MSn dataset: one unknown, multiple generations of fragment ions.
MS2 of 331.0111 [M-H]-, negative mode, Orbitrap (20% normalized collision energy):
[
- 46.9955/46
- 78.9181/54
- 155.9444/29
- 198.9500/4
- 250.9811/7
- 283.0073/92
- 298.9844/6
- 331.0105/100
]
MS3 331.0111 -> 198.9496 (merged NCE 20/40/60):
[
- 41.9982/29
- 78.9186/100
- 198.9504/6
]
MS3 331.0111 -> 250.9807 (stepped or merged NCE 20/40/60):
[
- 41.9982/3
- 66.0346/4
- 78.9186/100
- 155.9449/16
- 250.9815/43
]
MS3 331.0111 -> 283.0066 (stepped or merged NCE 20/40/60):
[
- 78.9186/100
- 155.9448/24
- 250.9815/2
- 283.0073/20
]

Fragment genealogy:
C12H16BrN2O2S- -(C2H8OS)-> C10H8BrN2O-
C12H16BrN2O2S- -(CH4S)-> C11H12BrN2O2-
formula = C12H17BrN2O2S
smiles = c1ncc(C(=O)NCC(CCSC)OC)cc1Br
